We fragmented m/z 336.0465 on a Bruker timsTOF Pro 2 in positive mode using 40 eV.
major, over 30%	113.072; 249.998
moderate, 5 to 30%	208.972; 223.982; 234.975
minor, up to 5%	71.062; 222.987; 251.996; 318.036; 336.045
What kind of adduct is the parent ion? [M+H]+
Exact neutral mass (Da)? 335.0382
Write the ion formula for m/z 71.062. C3H7N2+
Formula: C13H14BrN5O
Resolved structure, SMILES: C1(=O)NCCN1CCNc1ncc(Br)c2cccnc12
